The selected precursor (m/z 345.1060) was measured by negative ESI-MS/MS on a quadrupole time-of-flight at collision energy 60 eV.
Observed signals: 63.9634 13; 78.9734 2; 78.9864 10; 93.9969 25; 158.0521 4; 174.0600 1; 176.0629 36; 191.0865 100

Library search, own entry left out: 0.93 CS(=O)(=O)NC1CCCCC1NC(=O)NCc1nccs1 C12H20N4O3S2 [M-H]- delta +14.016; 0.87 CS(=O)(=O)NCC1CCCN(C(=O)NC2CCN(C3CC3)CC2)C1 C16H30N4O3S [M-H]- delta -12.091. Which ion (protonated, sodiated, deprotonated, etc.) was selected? [M-H]-. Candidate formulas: C13H22N4O3S2 (-0.2 ppm), C14H20F5O2P (+3.4 ppm), C10H23FN4O4S2 (-3.5 ppm), C24H14N2O (+7.7 ppm), C15H20F2N2O3S (-8.6 ppm); 87 CHNOPSFCl formulas within 10 ppm. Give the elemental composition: C13H22N4O3S2. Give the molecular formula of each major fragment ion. 191.0865 C7H15N2O2S-; 176.0629 C6H12N2O2S-; 158.0521 C6H10N2OS-; 93.9969 CH4NO2S-; 78.9864 CH3O2S-; 63.9634 O2S-. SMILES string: CC(NC(=O)NC1CCCCC1NS(C)(=O)=O)c1nccs1.
